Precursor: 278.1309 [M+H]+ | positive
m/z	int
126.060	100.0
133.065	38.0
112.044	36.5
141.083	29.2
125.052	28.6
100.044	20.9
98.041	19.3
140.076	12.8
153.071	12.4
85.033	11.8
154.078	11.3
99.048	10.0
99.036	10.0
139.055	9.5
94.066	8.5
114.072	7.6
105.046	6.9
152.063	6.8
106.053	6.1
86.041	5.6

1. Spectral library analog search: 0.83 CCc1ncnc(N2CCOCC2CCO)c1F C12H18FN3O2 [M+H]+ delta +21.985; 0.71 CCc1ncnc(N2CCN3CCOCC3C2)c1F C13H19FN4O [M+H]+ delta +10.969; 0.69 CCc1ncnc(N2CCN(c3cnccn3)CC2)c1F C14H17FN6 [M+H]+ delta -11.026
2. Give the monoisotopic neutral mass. 277.1227
3. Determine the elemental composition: C14H16FN3O2
4. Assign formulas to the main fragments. 154.078 C7H9FN3+, 152.063 C7H7FN3+, 126.060 C6H7FN2+, 125.052 C6H6FN2+, 112.044 C5H5FN2+, 99.036 C4H4FN2+
5. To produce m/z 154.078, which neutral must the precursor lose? C7H8O2
6. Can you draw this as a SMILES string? CCc1ncnc(N2CCOC(c3ccco3)C2)c1F
7. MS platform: Bruker timsTOF Pro 2
8. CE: 60 eV
9. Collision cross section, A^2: 159.6
